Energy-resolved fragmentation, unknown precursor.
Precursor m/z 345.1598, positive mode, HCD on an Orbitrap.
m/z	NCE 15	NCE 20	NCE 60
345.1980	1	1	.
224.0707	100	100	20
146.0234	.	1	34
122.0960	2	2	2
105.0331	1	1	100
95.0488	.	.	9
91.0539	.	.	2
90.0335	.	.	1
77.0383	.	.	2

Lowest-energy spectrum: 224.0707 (C14H10NO2+) on top. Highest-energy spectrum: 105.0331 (C7H5O+) on top.
ADDUCT	[M+H]+
FRAGMENTS	224.0707 C14H10NO2+, 146.0234 C8H4NO2+, 105.0331 C7H5O+
FORMULA	C22H20N2O2
SMILES	Cc1cccc(C)c1NC(=O)c1ccccc1NC(=O)c1ccccc1
